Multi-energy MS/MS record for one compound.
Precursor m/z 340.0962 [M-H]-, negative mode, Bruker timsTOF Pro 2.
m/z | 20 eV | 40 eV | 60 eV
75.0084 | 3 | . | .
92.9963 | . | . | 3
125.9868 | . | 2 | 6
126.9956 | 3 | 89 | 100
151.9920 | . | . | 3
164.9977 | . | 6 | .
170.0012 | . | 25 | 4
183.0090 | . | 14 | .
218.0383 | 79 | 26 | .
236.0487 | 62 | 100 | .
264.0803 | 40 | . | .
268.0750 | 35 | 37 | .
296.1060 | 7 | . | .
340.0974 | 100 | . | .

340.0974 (C16H19ClNO5-) dominates at low energy and 126.9956 (C6H4ClO-) at high energy.
Question: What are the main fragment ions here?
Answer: 268.0750 C13H15ClNO3-, 264.0803 C14H15ClNO2-, 236.0487 C12H11ClNO2-, 218.0383 C12H9ClNO-, 170.0012 C7H5ClNO2-, 126.9956 C6H4ClO-
Question: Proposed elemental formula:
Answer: C16H20ClNO5
Question: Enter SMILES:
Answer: CCOc1cc(Cl)ccc1C(=O)N1CCC(COC)(C(=O)O)C1
